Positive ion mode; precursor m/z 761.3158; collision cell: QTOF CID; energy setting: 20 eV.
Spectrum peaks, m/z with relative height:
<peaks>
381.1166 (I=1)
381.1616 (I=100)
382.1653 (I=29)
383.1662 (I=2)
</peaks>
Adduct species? [2M+H]+. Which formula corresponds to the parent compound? C22H21FN2O3.
